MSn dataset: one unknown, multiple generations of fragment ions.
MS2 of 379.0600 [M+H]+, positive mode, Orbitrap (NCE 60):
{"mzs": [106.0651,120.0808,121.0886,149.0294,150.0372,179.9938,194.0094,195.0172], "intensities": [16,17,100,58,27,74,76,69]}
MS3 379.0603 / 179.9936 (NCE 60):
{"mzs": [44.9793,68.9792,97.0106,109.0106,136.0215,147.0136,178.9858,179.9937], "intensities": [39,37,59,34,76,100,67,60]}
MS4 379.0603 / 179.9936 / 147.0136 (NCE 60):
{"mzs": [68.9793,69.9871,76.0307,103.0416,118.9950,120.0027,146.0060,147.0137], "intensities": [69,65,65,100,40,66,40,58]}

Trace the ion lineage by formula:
C17H19N2O2S3+, minus C9H13NO2S gives C8H6NS2+, minus HS gives C8H5NS+
Formula	C17H18N2O2S3
Smiles	Cc1cc(C)cc(NS(=O)(=O)c2cc(-c3nc(C)cs3)sc2C)c1
